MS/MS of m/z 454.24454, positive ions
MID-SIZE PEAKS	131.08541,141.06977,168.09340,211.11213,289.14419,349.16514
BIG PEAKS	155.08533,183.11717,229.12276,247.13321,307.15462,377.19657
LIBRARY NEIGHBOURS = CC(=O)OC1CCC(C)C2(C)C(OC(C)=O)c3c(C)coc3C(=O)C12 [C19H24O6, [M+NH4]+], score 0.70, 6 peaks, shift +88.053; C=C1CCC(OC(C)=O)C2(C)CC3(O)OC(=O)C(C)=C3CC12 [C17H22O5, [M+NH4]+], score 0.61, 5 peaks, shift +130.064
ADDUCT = [M+NH4]+
FORMULA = C23H32O8
CLASS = Terpene lactones
NP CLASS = Terpenoids > Sesquiterpenoids
SMILES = C=C1C(=O)OC2CC(COC(=O)C(C)C)=C(C(C)CCCOC(C)=O)C(OC(C)=O)C12
INSTRUMENT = Orbitrap ID-X
COLLISION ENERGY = NCE 15/20/60 merged
